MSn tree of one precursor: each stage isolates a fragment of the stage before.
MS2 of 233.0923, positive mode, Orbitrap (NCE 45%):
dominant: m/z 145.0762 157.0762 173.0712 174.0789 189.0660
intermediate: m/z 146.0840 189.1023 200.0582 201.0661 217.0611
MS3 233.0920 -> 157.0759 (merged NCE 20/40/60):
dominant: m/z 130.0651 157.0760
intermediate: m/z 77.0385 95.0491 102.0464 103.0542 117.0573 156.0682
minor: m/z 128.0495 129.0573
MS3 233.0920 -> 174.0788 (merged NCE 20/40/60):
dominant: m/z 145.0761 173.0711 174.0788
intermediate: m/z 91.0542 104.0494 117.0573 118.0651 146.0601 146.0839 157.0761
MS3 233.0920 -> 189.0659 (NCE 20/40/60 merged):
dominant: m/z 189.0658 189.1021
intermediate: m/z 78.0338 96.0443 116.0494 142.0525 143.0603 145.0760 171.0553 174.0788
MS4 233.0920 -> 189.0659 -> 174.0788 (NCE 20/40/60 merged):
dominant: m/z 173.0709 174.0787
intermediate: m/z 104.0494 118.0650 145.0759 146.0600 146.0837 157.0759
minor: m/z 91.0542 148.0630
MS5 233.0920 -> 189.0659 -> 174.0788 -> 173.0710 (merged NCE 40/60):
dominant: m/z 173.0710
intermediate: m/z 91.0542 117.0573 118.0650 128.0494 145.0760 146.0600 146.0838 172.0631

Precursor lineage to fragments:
C12H13N2O3+ -(C2H4O3)-> C10H9N2+
C12H13N2O3+ -(C2H3O2)-> C10H10N2O+
C12H13N2O3+ -(C2H4O)-> C10H9N2O2+
Q: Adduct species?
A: [M+H]+
Q: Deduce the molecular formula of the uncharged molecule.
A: C12H12N2O3
Q: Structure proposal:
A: n1(-c2ccccc2OC)ncc(C(=O)O)c1C
